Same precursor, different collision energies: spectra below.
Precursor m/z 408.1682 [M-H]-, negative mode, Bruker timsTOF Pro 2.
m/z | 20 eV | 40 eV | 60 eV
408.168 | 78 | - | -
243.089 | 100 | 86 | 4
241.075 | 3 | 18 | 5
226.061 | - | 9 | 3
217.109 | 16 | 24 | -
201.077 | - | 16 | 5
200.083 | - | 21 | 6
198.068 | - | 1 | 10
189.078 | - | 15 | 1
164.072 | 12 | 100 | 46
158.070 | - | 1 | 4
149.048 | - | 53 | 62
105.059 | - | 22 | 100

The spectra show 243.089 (C12H11N4O2-) as the strongest signal at low energy, with 105.059 (C7H7N-) taking its place at high energy.
- What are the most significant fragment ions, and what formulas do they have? 243.089 C12H11N4O2-; 241.075 C12H9N4O2-; 217.109 C11H13N4O-; 201.077 C10H9N4O-; 200.083 C11H10N3O-; 198.068 C11H8N3O-; 189.078 C9H9N4O-; 164.072 C9H10NO2-
- What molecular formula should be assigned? C21H23N5O4
- Connectivity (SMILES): N(C(=O)CCc1c(C)nc2c(C(N)=O)cnn2c1C)c1cc(C(=O)OC)ccc1C
